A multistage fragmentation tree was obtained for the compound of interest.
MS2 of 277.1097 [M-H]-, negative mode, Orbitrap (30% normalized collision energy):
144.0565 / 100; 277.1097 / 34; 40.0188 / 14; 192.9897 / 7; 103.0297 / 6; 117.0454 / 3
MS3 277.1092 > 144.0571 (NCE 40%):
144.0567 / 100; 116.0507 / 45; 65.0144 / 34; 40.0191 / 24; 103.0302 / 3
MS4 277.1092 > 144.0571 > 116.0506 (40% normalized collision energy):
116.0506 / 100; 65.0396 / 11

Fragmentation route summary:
C16H13N4O- -(C8H7NO)-> C8H6N3- -(N2)-> C8H6N-
Q: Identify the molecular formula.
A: C16H14N4O
Q: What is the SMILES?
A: c1(CNC(=O)c2cc(-c3ccncc3)n[nH]2)ccccc1
